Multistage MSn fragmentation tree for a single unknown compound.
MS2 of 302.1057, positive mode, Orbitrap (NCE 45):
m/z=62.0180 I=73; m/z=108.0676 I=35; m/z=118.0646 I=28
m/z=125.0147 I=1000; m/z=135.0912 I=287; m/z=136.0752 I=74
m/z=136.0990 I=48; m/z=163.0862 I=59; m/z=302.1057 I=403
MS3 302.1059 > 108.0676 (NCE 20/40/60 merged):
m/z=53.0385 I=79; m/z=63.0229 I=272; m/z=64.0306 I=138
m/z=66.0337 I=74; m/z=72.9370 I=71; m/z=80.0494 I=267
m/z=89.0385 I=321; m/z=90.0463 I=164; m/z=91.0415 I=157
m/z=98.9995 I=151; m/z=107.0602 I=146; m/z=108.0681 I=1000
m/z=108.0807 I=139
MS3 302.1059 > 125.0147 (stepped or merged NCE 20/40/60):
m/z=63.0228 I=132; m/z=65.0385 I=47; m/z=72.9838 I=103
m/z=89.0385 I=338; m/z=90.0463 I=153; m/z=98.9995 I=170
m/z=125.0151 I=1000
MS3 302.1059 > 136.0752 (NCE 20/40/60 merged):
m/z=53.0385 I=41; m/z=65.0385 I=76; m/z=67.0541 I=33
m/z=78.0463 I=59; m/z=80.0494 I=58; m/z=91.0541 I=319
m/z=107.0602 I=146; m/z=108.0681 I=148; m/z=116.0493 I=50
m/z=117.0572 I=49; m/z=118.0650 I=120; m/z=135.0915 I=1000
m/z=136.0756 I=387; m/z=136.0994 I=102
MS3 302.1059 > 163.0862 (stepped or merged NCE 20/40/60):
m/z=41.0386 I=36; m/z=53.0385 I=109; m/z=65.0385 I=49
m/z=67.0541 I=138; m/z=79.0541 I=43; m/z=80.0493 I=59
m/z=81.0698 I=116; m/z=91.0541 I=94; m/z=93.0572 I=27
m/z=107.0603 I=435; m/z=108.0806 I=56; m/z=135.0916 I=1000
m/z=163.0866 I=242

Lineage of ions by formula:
C16H17ClN3O+ -(C10H9ClNO)-> C6H8N2+
C16H17ClN3O+ -(C9H11N3O)-> C7H6Cl+
C16H17ClN3O+ -(C8H7ClN2)-> C8H10NO+
C16H17ClN3O+ -(C7H6ClN)-> C9H11N2O+
Precursor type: [M+H]+. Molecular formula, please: C16H16ClN3O. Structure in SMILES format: O=C(NCc1ccccc1Cl)c1cc2c(nn1)CCCC2.
